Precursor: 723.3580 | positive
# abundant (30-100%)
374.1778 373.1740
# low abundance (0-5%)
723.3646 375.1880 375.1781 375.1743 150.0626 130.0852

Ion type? [2M+Na]+. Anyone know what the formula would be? C18H26N2O5. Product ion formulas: 373.1740 C18H26N2NaO5+. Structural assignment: CCN(Cc1ccc2c(c1)OCCO2)C(=O)CN1CC(O)CC1CO. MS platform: Bruker timsTOF Pro 2. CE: stepped 20/40/60 eV. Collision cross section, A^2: 261.5.
